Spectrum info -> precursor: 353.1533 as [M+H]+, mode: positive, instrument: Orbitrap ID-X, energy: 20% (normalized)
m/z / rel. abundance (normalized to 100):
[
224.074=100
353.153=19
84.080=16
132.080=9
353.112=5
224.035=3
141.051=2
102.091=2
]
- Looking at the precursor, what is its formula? C17H25N2O4S+
- Major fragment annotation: 224.074 C11H14NO2S+; 132.080 C9H10N+; 84.080 C5H10N+
- Which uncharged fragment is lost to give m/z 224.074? C6H11NO2
- Which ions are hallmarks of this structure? 84.080 = tetrahydropyridinium (piperidine type)
- Elemental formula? C17H24N2O4S
- Ring/double-bond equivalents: 7
- What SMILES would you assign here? O=C(NCC1CCCO1)C1CCCCN1S(=O)(=O)c1ccccc1
